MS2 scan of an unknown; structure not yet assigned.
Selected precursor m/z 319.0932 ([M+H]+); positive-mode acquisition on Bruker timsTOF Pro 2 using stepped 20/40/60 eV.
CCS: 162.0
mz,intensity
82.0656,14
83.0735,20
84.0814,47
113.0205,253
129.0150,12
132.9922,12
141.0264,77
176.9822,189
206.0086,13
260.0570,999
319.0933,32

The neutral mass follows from [M+H]+ as 319.0932 - 1.0073 = 318.0859 Da.
Of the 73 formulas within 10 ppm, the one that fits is C13H16F2N2O3S (+3.0 ppm, RDBE 6).
Subformula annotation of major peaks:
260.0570 C11H12F2NO2S+, loss of C2H5NO
176.9822 C6H3F2O2S+, loss of C7H14N2O
113.0205 C6H3F2+, loss of C7H14N2O3S
84.0814 C5H10N+, loss of C8H7F2NO3S; tetrahydropyridinium (piperidine type)
Here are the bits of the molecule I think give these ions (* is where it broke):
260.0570 *C1CCCCN1S(=O)(=O)c1cccc(F)c1F
176.9822 *S(=O)(=O)c1cccc(F)c1F
113.0205 *c1cccc(F)c1F
84.0814 *C1CCCCN1*
The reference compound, CNC(=O)C1CCCCN1S(=O)(=O)c1cccc(F)c1F, has the formula C13H16F2N2O3S.
